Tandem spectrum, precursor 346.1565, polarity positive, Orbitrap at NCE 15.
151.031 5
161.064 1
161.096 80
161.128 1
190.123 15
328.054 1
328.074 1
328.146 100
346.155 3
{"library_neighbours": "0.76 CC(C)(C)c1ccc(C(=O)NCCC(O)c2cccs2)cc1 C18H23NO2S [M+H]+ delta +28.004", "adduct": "[M+H]+", "formula": "C20H24ClNO2", "fragments": "328.146 C20H23ClNO+; 190.123 C12H16NO+; 161.096 C11H13O+; 151.031 C9H8Cl+", "neutral_losses": "H2O (water) to 328.146", "smiles": "CC(C)(C)c1ccc(C(=O)NCCC(O)c2cccc(Cl)c2)cc1", "name": "4-tert-butyl-N-[3-(3-chlorophenyl)-3-hydroxypropyl]benzamide"}
